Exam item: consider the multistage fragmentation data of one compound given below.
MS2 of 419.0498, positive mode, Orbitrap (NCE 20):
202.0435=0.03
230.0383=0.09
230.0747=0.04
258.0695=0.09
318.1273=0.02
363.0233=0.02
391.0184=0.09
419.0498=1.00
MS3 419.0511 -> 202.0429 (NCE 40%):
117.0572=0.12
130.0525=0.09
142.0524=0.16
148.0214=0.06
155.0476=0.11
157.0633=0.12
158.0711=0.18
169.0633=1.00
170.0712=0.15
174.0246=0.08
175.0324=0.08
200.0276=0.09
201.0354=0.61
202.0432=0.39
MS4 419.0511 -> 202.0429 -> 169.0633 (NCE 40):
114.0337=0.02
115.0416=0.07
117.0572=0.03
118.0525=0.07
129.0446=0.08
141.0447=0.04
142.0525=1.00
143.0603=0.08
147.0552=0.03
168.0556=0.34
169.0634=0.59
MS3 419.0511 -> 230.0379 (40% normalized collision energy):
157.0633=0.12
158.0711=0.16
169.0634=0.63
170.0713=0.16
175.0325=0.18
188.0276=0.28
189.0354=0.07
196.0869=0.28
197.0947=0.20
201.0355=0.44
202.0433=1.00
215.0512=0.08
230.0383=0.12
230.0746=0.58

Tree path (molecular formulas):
C19H17Cl2N4OS+ -(C9H9Cl2NO)-> C10H8N3S+ -(HS)-> C10H7N3+
C19H17Cl2N4OS+ -(C8H9Cl2N)-> C11H8N3OS+
Adduct	[M+H]+
Formula	C19H16Cl2N4OS
Smiles	N#Cc1cc2c(nc1SCC(=O)Nc1cc(Cl)ccc1Cl)C1CCN2CC1
